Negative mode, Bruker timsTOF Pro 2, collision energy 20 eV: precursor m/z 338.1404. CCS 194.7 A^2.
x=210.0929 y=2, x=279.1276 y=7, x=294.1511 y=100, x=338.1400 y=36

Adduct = [M-H]-
Neutral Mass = 339.1471
Candidate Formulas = C14H27Cl2N3O2 (-1.0 ppm), C20H21NO4 (+1.8 ppm), C12H22F5NO4 (+2.3 ppm), C10H20ClF2N9 (-6.3 ppm); 46 CHNOPSFCl formulas within 10 ppm
Formula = C20H21NO4
Neutral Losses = CO2 (carbon dioxide) to 294.1511
Groups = carboxylic acid; amide; methoxy; benzene ring
Smiles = COc1ccccc1-c1ccc(C(C)NC(=O)C2(C(=O)O)CC2)cc1
